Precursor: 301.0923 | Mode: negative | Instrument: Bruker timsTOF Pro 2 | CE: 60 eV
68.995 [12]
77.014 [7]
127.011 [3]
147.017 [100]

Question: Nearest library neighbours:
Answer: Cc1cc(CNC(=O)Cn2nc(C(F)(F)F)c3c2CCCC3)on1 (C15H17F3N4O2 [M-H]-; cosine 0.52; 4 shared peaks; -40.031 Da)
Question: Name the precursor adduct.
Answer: [M-H]-
Question: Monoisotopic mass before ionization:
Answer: 302.0991
Question: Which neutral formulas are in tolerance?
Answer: C12H13F3N4O2 (+1.7 ppm), C17H16ClFN2 (+3.2 ppm), C12H19ClN4OS (+9.2 ppm), C18H11FN4 (+9.3 ppm), C9H17F3N4O2S (-9.5 ppm); 49 CHNOPSFCl formulas within 10 ppm
Question: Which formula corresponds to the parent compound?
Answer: C12H13F3N4O2
Question: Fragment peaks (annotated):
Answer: 147.017 C5H2F3N2-; 77.014 C4HN2-; 68.995 CF3-
Question: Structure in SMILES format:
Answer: CN1CC(NC(=O)c2cnc(C(F)(F)F)nc2)CCC1=O
